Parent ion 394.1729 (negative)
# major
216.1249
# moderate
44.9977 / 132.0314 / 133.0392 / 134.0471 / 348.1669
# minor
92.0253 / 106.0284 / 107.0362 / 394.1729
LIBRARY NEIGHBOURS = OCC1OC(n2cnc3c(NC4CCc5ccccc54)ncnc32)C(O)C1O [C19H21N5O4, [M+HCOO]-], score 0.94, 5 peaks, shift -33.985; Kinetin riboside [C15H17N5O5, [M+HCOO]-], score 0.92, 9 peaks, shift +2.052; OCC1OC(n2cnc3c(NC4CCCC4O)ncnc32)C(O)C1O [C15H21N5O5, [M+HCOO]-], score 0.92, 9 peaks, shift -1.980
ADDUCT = [M+HCOO]-
FORMULA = C16H23N5O4
FRAGMENTS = 348.1669 C16H22N5O4-, 216.1249 C11H14N5-, 134.0471 C5H4N5-, 133.0392 C5H3N5-, 132.0314 C5H2N5-
NEUTRAL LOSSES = CH2O2 (formic acid from the adduct) to 348.1669
DIAGNOSTIC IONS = 134.0471 = deprotonated adenine
NAME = N6-Cyclohexyladenosine
SMILES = OCC1OC(n2cnc3c(NC4CCCCC4)ncnc32)C(O)C1O
INSTRUMENT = Orbitrap ID-X, MSn scans merged into one pseudo-MS2
COLLISION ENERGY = NCE 15/20/40/60 merged
